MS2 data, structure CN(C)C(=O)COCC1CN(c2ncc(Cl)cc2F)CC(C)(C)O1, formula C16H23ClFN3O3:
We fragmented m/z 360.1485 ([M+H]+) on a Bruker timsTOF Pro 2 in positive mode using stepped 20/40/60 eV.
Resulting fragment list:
30-100%	185.0283 [C8H7ClFN2+], 288.0915 [C12H16ClFN3O2+], 360.1491 [C16H24ClFN3O3+]
5-30%	86.0610 [C4H8NO+], 129.9862 [C5H2ClFN+], 159.0127 [C6H5ClFN2+]
